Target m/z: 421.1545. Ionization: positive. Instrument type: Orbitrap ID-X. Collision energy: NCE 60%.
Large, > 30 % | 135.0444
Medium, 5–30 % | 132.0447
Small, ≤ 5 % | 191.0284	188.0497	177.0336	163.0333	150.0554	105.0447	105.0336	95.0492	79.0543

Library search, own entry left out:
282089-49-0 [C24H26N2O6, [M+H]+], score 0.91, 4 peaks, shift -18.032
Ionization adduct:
[M+H]+
Top-ranked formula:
C19H24N4O5S
Write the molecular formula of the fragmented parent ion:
C19H25N4O5S+
Major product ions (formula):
135.0444 C8H7O2+; 132.0447 C8H6NO+; 95.0492 C6H7O+; 79.0543 C6H7+
Structure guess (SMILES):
CCn1cnc(S(=O)(=O)N2CCC(C(=O)NCc3ccc4c(c3)OCO4)CC2)c1
Compound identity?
N-[(2H-1,3-BENZODIOXOL-5-YL)METHYL]-1-[(1-ETHYL-1H-IMIDAZOL-4-YL)SULFONYL]PIPERIDINE-4-CARBOXAMIDE
